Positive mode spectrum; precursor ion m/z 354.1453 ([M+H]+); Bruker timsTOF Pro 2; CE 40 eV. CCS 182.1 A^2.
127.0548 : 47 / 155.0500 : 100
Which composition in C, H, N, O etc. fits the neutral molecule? C19H19N3O4. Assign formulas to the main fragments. 155.0500 C11H7O+; 127.0548 C10H7+. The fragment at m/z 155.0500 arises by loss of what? C8H13N3O3. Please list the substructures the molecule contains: amide, methoxy, benzene ring, morpholine. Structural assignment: COCc1nc(C2COCCN2C(=O)c2cccc3ccccc23)no1. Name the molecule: 3-[5-(methoxymethyl)-1,2,4-oxadiazol-3-yl]-4-(naphthalene-1-carbonyl)morpholine.
